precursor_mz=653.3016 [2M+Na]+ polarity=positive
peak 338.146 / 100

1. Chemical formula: C15H20F3N3O
2. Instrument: Bruker timsTOF Pro 2
3. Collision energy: 20/40/60 eV combined
4. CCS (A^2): 229.5
